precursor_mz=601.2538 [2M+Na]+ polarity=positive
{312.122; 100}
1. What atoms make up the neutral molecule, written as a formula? C16H19NO4
2. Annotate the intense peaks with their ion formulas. 312.122 C16H19NNaO4+
3. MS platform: Bruker timsTOF Pro 2
4. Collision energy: stepped 20/40/60 eV
5. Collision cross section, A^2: 244.2
